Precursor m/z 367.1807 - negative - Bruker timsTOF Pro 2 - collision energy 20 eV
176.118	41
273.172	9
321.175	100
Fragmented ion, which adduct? [M+HCOO]-. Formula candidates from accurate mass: C16H26N4OS (-0.7 ppm), C17H27N2O2P (+4.6 ppm), C8H22F4N8O (-8.6 ppm), C11H24ClFN8 (+8.8 ppm), C19H22N4O (+9.7 ppm); 23 CHNOPSFCl formulas within 10 ppm. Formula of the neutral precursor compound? C16H26N4OS. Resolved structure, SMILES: CCC(CSC)NC(=O)Nc1ccc(N2CCCC2)nc1C.
